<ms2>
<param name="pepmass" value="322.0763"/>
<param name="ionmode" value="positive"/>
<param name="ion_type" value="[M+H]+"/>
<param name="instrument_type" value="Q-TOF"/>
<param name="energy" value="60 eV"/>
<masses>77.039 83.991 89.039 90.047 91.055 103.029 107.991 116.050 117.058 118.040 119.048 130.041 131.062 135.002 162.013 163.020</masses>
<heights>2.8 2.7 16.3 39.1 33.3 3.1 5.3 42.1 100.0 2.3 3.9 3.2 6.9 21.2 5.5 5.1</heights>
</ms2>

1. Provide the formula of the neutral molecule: C16H11N5OS
2. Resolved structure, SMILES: Cc1ccc(-c2nnc(Sc3ccc4nccnc4n3)o2)cc1
